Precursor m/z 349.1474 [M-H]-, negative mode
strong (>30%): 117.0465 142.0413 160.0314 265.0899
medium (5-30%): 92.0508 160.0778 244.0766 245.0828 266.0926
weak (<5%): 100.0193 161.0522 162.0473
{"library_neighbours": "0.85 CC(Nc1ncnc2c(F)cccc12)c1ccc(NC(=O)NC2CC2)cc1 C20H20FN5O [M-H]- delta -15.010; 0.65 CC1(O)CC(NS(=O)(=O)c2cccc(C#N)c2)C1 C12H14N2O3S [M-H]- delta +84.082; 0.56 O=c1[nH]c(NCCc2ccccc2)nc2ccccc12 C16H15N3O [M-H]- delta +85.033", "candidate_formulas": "C20H19FN4O (+1.1 ppm), C14H26F4O3S (+2.3 ppm), C16H25ClF2N2O2 (-7.4 ppm), C17H23FN4OS (-8.5 ppm); 63 CHNOPSFCl formulas within 10 ppm", "formula": "C20H19FN4O", "fragments": "265.0899 C15H10FN4-, 160.0314 C8H3FN3-, 142.0413 C8H4N3-", "rdbe": "13", "smiles": "CC(Nc1ncnc2c(F)cccc12)c1ccc(NC(=O)C2CC2)cc1", "instrument": "Bruker timsTOF Pro 2", "collision_energy": "60 eV", "ccs": "192.7"}
